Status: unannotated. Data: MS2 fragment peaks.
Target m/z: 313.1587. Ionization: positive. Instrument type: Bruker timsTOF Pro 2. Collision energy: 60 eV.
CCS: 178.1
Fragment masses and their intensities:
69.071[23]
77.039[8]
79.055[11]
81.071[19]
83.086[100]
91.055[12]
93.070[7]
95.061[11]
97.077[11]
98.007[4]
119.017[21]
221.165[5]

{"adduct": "[M+H]+", "neutral_mass": "312.1508", "precursor_ion": "C15H25N2O3S+", "fragments": "119.017 C4H7O2S+; 83.086 C6H11+; 81.071 C6H9+; 79.055 C6H7+; 69.071 C5H9+", "formula": "C15H24N2O3S", "rdbe": "5", "smiles": "CC(C)C1CCC(c2nc(C3CCS(=O)(=O)C3)no2)CC1"}
